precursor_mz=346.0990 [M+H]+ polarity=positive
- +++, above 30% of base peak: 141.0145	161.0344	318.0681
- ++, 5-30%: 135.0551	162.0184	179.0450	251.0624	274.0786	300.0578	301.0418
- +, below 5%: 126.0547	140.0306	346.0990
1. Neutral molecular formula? C17H13F2N3O3
2. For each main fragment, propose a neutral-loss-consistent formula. 318.0681 C15H10F2N3O3+; 301.0418 C15H7F2N2O3+; 300.0578 C15H8F2N3O2+; 274.0786 C14H10F2N3O+; 161.0344 C8H5N2O2+; 141.0145 C7H3F2O+; 135.0551 C7H7N2O+
3. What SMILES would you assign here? CCOC(=O)c1cnn2ccc(NC(=O)c3c(F)cccc3F)cc12
4. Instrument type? Orbitrap ID-X
5. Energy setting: NCE 45%
